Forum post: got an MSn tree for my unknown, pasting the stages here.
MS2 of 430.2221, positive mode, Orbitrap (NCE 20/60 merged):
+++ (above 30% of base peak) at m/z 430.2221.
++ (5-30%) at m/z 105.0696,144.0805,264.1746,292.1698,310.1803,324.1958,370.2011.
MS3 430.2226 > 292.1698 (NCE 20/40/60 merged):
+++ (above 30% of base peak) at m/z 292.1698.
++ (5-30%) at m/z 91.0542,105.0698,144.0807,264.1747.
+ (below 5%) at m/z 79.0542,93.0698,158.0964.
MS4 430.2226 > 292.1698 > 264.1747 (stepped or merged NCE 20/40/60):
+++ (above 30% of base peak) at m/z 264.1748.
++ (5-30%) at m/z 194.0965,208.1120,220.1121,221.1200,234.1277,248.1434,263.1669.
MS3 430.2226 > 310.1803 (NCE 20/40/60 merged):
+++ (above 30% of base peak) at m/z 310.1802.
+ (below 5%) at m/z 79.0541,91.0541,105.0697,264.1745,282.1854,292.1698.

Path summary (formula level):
C24H32NO6+ -(C4H10O5)-> C20H22NO+ -(CO)-> C19H22N+
C24H32NO6+ -(C4H8O4)-> C20H24NO2+
Give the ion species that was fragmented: [M+H]+. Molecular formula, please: C24H31NO6. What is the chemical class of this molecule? Prenol lipids. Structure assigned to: Guan-fu base A. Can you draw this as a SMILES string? C=C1CC23CC4C5C6(C)CC(OC(C)=O)CC57C2C(O)C1C(OC(C)=O)C3(O)C7N4C6.
